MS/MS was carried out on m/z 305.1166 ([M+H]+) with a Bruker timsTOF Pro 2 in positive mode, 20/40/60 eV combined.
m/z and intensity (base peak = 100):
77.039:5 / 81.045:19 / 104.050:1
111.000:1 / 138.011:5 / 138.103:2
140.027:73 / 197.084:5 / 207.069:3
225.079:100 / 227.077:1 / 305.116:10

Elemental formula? C15H17ClN4O. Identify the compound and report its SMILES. CN(Cc1c[nH]cn1)C1CCN(c2ccccc2Cl)C1=O.
